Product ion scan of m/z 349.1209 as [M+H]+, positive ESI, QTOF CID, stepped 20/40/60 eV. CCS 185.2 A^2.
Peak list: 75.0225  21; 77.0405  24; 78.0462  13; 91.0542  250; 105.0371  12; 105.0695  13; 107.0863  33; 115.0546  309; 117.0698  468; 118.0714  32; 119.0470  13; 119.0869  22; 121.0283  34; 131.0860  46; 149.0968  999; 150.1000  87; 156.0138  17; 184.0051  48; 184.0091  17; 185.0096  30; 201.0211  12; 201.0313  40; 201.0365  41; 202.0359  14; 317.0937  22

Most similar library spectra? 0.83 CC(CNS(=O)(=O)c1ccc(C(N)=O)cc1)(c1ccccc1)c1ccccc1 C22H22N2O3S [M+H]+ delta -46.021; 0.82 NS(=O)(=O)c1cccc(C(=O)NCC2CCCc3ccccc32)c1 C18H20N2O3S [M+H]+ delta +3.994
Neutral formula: C17H20N2O4S
Predicted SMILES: COCC(C)(NC(=O)c1ccc(S(N)(=O)=O)cc1)c1ccccc1
